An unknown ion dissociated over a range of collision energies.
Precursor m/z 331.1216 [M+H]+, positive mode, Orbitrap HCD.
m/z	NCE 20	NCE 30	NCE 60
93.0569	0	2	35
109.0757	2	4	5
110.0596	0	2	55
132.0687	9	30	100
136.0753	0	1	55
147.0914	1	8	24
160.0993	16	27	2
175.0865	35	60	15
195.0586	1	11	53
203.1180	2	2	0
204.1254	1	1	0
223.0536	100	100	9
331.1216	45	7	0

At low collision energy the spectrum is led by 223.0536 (C10H11N2O2S+); at high energy, 132.0687 (C8H8N2+) takes over.
FRAGMENTS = 223.0536 C10H11N2O2S+, 195.0586 C9H11N2OS+, 175.0865 C10H11N2O+, 160.0993 C10H12N2+, 147.0914 C9H11N2+, 132.0687 C8H8N2+, 93.0569 C6H7N+
FORMULA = C16H18N4O2S
SMILES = Cc1nc2n(c(=O)c1C)C(CC(=O)NCc1ccccn1)CS2
